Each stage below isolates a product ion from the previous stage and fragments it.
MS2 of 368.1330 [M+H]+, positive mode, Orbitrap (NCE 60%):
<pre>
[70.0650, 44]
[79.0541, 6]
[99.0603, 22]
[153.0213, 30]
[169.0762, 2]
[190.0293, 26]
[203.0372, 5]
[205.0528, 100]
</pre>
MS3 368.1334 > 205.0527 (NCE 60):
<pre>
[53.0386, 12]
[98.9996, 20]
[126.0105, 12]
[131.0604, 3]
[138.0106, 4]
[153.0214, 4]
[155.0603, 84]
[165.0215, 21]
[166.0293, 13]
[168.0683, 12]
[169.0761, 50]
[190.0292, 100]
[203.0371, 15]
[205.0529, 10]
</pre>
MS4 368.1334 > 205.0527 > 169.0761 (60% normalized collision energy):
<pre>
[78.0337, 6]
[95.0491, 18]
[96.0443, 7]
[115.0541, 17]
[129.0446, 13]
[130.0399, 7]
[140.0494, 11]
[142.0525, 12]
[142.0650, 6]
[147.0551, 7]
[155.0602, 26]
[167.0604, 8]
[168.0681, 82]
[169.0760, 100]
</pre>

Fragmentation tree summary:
C18H21ClF2N3O+ -(C7H11F2NO)-> C11H10ClN2+ -(ClH)-> C11H9N2+
Question: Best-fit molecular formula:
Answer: C18H20ClF2N3O
Question: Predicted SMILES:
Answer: O=C(C1CCC(F)(F)CC1)N1CCCC1c1nc2ccc(Cl)cc2[nH]1
